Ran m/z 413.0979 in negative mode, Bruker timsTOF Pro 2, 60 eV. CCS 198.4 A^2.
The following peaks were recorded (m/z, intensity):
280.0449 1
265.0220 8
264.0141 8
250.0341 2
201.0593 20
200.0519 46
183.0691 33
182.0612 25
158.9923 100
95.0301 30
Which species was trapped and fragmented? [M-H]-
Anyone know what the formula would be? C21H19FN2O4S
What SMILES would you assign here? COc1ccccc1N(CC(=O)Nc1ccccc1)S(=O)(=O)c1ccc(F)cc1
